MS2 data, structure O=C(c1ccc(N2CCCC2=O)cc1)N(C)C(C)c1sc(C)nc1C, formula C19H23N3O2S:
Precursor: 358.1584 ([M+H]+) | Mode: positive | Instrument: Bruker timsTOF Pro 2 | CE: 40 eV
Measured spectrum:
114.038 41
140.054 20
160.077 5
188.071 100
301.102 2
358.159 3
